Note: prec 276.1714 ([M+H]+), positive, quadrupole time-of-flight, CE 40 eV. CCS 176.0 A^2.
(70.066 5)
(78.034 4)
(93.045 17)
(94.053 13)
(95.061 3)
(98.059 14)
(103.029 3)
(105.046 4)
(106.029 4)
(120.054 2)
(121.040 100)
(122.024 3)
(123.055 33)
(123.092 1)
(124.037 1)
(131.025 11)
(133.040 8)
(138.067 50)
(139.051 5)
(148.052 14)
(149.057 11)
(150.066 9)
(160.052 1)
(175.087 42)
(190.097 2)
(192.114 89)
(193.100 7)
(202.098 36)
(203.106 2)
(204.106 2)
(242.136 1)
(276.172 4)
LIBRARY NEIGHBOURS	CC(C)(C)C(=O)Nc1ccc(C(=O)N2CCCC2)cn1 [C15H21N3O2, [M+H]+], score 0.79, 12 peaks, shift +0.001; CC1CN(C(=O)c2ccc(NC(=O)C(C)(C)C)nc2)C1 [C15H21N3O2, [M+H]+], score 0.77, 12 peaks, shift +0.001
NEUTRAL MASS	275.1634
FORMULA	C15H21N3O2
SMILES	CC(C)(C)C(=O)Nc1ccc(C(=O)NCC2CC2)cn1
